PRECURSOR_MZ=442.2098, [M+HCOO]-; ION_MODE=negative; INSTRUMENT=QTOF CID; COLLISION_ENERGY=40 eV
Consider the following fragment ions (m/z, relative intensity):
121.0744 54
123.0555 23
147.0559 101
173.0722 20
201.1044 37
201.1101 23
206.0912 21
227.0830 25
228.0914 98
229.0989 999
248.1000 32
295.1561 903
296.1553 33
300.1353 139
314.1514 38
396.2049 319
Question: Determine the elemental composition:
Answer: C21H27N5O3
Question: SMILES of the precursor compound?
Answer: C1(c2nccn2C)C(C(=O)NCC2(c3ccccn3)CC2)CC(=O)N1CCOC
